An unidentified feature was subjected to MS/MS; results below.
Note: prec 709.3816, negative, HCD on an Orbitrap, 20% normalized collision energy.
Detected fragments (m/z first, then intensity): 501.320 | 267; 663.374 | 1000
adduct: [M+HCOO]-
formula: C36H56O11
smiles: CC1CCC2(C(=O)OC3OC(CO)C(O)C(O)C3O)CCC3(C)C(=CCC4C5(C)CCC(O)C(C)(C(=O)O)C5CCC43C)C2C1(C)O
name: Ilexsaponin A1
reported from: Ilex pubescens, Ilex rotunda, Ilex pernyi, among others
